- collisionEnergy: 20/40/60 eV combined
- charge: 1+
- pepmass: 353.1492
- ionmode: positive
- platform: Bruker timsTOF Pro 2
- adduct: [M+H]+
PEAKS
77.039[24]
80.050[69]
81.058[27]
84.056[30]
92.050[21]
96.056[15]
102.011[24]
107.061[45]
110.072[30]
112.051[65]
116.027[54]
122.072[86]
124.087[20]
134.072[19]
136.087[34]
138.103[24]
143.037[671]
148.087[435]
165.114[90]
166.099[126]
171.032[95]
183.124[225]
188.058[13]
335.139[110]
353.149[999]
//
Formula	C15H21ClN6O2
Smiles	Cc1n[nH]c(C2CCC(CNC(=O)Cn3nc(C)c(Cl)c3C)O2)n1
